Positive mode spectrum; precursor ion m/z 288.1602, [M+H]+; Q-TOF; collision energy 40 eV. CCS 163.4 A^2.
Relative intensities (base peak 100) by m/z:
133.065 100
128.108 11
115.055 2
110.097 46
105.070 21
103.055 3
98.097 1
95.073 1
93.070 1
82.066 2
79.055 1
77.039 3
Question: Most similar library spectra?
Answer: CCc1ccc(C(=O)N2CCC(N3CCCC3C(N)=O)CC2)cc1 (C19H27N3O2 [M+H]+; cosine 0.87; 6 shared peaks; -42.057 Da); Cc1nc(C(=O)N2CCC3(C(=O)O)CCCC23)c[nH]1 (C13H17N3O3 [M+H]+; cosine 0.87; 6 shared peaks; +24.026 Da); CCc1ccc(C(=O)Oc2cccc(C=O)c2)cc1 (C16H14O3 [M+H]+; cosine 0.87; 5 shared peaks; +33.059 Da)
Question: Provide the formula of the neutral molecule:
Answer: C17H21NO3
Question: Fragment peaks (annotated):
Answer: 133.065 C9H9O+, 110.097 C7H12N+, 105.070 C8H9+
Question: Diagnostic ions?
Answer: 77.039 = phenyl
Question: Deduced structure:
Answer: O=C(C1CCc2cccc(O)c21)N1CCCC2CC21CO
